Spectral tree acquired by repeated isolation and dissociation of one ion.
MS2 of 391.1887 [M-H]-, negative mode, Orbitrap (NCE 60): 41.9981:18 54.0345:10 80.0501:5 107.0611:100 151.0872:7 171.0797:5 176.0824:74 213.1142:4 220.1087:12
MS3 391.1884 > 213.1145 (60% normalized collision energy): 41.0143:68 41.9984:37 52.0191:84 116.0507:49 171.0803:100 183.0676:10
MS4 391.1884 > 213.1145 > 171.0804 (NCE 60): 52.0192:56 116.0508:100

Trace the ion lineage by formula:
C21H23N6O2- -(C9H10N2O2)-> C12H13N4- -(C2H4N)-> C10H9N3-
1. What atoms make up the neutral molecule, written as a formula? C21H24N6O2
2. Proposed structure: CC1Cc2c(C(=O)N3CCn4c(Cc5ccccc5)nnc4C3)n[nH]c2C(C)O1
